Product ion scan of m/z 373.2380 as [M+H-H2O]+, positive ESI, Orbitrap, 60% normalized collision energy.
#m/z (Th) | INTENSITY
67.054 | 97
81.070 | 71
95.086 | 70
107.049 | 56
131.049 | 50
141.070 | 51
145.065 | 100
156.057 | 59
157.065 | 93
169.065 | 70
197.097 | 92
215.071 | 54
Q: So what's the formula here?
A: C23H34O5
Q: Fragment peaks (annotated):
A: 197.097 C14H13O+, 169.065 C12H9O+, 157.065 C11H9O+, 156.057 C11H8O+, 145.065 C10H9O+, 95.086 C7H11+, 81.070 C6H9+, 67.054 C5H7+
Q: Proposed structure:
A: CCCCCC(O)CCC1C(O)CC2Cc3c(cccc3OCC(=O)O)CC21
Q: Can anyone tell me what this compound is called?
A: Treprostinil
